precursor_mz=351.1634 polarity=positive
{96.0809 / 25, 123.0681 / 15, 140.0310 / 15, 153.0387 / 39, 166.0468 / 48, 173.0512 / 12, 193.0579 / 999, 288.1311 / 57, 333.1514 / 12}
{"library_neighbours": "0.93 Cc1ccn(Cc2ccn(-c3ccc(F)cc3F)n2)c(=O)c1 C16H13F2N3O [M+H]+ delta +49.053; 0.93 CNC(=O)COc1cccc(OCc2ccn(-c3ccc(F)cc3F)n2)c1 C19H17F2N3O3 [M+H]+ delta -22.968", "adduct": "[M+H]+", "neutral_mass": "350.1554", "formula": "C17H20F2N4O2", "rdbe": "9", "groups": "amide; alcohol; tertiary amine; benzene ring; piperidine; pyrazole; aryl fluoride", "smiles": "n1c(CN2CCCC(O)(CC(N)=O)C2)ccn1-c1ccc(F)cc1F", "instrument": "Bruker timsTOF Pro 2", "collision_energy": "40 eV", "ccs": "180.1"}
